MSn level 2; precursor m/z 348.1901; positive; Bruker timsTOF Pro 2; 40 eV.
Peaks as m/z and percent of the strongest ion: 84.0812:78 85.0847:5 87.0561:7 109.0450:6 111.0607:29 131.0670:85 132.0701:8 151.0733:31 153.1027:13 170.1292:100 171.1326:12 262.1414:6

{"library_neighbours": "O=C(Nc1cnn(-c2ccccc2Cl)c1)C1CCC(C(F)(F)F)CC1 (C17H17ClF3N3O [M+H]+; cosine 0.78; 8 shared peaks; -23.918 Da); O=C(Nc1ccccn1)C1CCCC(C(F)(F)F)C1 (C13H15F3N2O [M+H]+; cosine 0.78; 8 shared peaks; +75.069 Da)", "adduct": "[M+H]+", "neutral_mass": "347.1821", "candidate_formulas": "C11H22FN9O3 (-0.4 ppm), C16H24F3N3O2 (+2.2 ppm), C10H26FN5O7 (+3.4 ppm), C15H26FN3O5 (-8.1 ppm), C12H20F3N9 (+9.9 ppm); 37 CHNOPSFCl formulas within 10 ppm", "formula": "C16H24F3N3O2", "diagnostic_ions": "84.0812 = tetrahydropyridinium (piperidine type)", "groups": "amide; urea; piperidine; trifluoromethyl", "smiles": "O=C(C1CCCCC1C(F)(F)F)N1CCC(N2CCNC2=O)CC1"}
